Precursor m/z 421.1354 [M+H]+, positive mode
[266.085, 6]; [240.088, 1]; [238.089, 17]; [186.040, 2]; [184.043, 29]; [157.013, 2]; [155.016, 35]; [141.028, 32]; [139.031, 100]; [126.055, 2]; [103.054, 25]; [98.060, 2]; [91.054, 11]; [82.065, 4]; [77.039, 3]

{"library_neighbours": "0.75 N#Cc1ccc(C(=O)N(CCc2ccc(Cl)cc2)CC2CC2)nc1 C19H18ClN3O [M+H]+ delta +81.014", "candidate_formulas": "C21H25ClN2O3S (+1.6 ppm), C10H23F2N8O4PS (+3.0 ppm), C18H26Cl2F4O2 (+8.4 ppm); 213 CHNOPSFCl formulas within 10 ppm", "formula": "C21H25ClN2O3S", "fragments": "266.085 C13H16NO3S+, 238.089 C12H16NO2S+, 184.043 C8H10NO2S+, 155.016 C7H7O2S+, 139.031 C8H8Cl+, 103.054 C8H7+, 91.054 C7H7+, 82.065 C5H8N+", "diagnostic_ions": "91.054 = benzyl/tropylium; 77.039 = phenyl", "groups": "amide, sulfonamide, benzene ring, piperidine, aryl chloride", "smiles": "Cc1ccc(S(=O)(=O)N2CCC(C(=O)NC(C)c3ccc(Cl)cc3)CC2)cc1", "instrument": "Bruker timsTOF Pro 2", "collision_energy": "40 eV", "ccs": "194.6"}
